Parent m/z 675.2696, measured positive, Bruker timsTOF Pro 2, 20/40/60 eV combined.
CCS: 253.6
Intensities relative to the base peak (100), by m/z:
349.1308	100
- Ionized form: [2M+Na]+
- Molecular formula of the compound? C14H22N4O3S
- Formula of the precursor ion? C28H44N8NaO6S2+
- Determine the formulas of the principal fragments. 349.1308 C14H22N4NaO3S+
